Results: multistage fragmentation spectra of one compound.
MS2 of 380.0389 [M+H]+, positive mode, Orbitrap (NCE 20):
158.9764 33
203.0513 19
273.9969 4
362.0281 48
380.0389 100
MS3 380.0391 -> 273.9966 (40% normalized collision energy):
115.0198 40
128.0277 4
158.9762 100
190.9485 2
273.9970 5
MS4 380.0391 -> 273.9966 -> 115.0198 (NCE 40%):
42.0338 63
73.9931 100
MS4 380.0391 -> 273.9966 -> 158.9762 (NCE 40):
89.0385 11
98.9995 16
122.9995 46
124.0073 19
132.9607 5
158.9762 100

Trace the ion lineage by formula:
C17H16Cl2N3OS+ -(C7H6O)-> C10H10Cl2N3S+ -(C7H5Cl2)-> C3H5N3S+
C17H16Cl2N3OS+ -(C7H6O)-> C10H10Cl2N3S+ -(C3H5N3S)-> C7H5Cl2+
FORMULA: C17H15Cl2N3OS
SMILES: Cn1c(SCc2c(Cl)cccc2Cl)nnc1C(O)c1ccccc1
